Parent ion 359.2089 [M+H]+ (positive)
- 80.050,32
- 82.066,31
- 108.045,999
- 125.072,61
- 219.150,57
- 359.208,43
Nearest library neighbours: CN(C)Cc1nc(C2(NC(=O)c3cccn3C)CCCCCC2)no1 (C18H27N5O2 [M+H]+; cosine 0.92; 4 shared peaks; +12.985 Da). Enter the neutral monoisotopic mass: 358.2005. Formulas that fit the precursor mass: C13H32Cl2N6O (+0.4 ppm), C19H26N4O3 (+3.2 ppm), C17H23FN8 (-3.8 ppm), C13H27N8O2P (+6.0 ppm); 44 CHNOPSFCl formulas within 10 ppm. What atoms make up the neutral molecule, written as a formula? C19H26N4O3. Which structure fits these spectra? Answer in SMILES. Cn1ccc(C(=O)NC2(c3noc(C4CCCO4)n3)CCCCCC2)c1. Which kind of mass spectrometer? Bruker timsTOF Pro 2. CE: stepped 20/40/60 eV. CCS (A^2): 188.5.
